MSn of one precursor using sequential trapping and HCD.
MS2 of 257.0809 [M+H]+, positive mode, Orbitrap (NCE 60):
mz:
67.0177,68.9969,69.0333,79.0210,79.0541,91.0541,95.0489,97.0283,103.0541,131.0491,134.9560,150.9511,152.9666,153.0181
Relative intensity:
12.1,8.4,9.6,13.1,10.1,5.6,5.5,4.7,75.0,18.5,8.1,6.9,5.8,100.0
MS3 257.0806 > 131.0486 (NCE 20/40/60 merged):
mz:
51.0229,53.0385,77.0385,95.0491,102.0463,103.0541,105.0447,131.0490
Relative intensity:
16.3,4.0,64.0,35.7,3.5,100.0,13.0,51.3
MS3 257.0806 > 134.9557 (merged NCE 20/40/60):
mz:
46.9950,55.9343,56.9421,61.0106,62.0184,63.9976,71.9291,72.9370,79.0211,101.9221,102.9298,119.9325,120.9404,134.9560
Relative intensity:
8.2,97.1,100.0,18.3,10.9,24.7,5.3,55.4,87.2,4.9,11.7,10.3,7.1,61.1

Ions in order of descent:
C15H13O4+ -(C6H6O3)-> C9H7O+
1. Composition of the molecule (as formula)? C15H12O4
2. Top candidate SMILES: O=C(C=Cc1ccccc1)c1c(O)cc(O)cc1O
3. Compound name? Pinocembrin chalcone
